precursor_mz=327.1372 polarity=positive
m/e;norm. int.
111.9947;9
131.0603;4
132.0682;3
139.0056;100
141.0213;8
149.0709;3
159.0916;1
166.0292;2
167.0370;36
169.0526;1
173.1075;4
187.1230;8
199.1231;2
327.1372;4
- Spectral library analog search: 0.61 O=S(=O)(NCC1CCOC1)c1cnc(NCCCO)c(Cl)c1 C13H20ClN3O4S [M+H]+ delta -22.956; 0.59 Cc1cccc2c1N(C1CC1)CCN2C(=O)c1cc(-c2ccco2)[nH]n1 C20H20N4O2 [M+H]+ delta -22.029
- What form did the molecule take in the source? [M+H]+
- Which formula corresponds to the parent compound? C18H19ClN4
- Structure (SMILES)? CC(C)c1nc2ccccc2n1C1CN(c2ccncc2Cl)C1
- Instrument: Orbitrap ID-X
- Energy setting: 45% (normalized)
